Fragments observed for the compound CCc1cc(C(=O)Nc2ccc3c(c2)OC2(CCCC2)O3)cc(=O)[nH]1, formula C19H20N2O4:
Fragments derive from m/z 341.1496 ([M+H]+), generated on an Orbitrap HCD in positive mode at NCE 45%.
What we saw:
Intense (30-100%)	122.060 150.056 229.099
Moderate (5-30%)	67.054 79.054 257.095
